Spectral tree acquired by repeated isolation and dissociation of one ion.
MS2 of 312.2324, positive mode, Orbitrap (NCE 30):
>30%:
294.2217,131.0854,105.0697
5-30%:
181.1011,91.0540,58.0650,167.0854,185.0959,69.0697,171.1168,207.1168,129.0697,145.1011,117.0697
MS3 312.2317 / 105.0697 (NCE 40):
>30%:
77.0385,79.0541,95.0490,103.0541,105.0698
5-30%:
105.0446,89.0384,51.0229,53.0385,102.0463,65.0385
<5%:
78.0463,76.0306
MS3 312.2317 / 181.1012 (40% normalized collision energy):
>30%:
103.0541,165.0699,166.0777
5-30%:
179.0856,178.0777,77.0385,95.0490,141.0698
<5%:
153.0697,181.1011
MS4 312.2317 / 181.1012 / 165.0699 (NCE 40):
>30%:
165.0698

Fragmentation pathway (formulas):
C21H30NO+, minus C13H21NO gives C8H9+
C21H30NO+, minus C7H17NO gives C14H13+, minus CH4 gives C13H9+
Selected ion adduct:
[M+H]+
Determine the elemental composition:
C21H29NO
What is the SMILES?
c1cccc(CC(c2ccccc2)C(C)(O)CCCN(C)C)c1
